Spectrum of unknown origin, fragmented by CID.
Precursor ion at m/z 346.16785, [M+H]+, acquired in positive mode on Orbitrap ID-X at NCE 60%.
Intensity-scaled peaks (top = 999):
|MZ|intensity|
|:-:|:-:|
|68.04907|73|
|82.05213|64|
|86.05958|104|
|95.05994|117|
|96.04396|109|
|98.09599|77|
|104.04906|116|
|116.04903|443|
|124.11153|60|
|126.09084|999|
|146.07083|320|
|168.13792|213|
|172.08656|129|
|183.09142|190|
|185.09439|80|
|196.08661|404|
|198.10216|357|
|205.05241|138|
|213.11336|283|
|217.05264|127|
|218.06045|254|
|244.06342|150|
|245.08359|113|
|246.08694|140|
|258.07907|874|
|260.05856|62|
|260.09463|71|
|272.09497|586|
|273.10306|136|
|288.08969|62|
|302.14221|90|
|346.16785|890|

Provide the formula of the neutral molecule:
C19H24ClN3O
Deduced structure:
CCCCc1c(C)nc(-c2ccc(Cl)cc2)nc1N1CCOCC1
